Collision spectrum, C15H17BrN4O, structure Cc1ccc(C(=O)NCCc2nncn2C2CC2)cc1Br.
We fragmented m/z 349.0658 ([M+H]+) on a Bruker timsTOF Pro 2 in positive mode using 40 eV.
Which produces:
**+ (<5%)** 96.0558	108.0558	90.0466	121.0641	70.0400
**++ (5-30%)** 168.9658
**+++ (>30%)** 136.0874	196.9600
